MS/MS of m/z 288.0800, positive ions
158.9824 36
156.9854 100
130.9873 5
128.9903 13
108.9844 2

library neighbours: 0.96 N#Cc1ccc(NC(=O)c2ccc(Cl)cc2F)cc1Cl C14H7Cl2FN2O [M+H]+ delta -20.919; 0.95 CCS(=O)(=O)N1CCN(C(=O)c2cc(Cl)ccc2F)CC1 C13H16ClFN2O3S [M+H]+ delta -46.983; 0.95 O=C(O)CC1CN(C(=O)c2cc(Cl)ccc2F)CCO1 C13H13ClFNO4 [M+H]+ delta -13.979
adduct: [M+H]+
formula: C13H15ClFNO3
groups: carboxylic acid, amide, benzene ring, aryl fluoride, aryl chloride
smiles: CC(C)CC(NC(=O)c1c(F)cccc1Cl)C(=O)O
name: (2R)-2-[(2-chloro-6-fluorophenyl)formamido]-4-methylpentanoic acid
instrument: Bruker timsTOF Pro 2
collision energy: 40 eV
ccs: 159.6
